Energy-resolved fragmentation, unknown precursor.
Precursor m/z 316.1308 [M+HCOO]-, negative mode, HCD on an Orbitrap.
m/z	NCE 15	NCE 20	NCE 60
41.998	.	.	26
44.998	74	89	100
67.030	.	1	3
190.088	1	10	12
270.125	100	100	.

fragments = 270.125 C15H16N3O2-; 190.088 C11H12NO2-; 41.998 CNO-
formula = C15H17N3O2
smiles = CC1(C)COc2ccc(C(=O)NCc3ccn[nH]3)cc21
